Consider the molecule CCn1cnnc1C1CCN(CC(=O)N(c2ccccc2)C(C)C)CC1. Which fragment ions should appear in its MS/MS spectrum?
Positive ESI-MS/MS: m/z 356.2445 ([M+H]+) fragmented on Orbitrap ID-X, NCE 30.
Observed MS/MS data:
Major (>30%): 193.145	96.081
Moderate (5-30%): 356.245
